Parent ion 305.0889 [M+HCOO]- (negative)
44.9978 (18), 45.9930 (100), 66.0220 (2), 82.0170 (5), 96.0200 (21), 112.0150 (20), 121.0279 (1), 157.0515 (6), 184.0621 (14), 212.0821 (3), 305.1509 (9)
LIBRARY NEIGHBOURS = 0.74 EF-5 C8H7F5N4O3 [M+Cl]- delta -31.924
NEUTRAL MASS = 260.0909
FORMULA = C12H12N4O3
FRAGMENTS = 112.0150 C3H2N3O2-, 96.0200 C3H2N3O-, 45.9930 NO2-
CLASS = Organic 1,3-dipolar compounds > Allyl-type 1,3-dipolar organic compounds > Organic nitro compounds
SMILES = O=C(Cn1ccnc1[N+](=O)[O-])NCc1ccccc1
NAME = Benznidazole
INSTRUMENT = Orbitrap ID-X, MSn scans merged into one pseudo-MS2
COLLISION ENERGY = NCE 15/20/40/60 merged
